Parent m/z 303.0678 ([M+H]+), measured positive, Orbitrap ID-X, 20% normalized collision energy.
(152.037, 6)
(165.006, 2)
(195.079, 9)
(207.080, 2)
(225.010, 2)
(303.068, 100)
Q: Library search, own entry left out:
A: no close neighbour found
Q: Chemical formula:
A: C8H18N2O6S2
Q: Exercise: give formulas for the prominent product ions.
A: 195.079 C6H15N2O3S+, 152.037 C4H10NO3S+
Q: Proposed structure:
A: O=S(=O)(O)CCN1CCN(CCS(=O)(=O)O)CC1
Q: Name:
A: PIPES
